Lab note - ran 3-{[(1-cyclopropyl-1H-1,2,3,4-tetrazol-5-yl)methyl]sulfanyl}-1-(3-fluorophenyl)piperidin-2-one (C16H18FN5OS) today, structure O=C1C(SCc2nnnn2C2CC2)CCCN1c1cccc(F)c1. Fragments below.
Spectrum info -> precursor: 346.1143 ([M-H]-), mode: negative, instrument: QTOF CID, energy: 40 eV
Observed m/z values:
Intense (>30%): 98.992 [C4H3OS-] 113.018 222.038. Moderate (5-30%): 86.990 [C3H3OS-] 110.042 [C6H5FN-] 178.066 222.044.
Collision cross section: 179.4
